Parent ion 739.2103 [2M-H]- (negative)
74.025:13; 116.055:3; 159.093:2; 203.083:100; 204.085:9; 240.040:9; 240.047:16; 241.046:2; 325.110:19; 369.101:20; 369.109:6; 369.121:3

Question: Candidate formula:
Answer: C20H19ClN2O3
Question: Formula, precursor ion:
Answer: C40H37Cl2N4O6-
Question: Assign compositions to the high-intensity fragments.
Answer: 369.101 C20H18ClN2O3-; 203.083 C11H11N2O2-; 74.025 C2H4NO2-
Question: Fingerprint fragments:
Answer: 74.025 = glycinate
Question: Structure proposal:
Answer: O=C(CCc1ccccc1Cl)NC(Cc1c[nH]c2ccccc12)C(=O)O
Question: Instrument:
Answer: Bruker timsTOF Pro 2
Question: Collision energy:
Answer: 60 eV
Question: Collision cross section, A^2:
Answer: 257.4
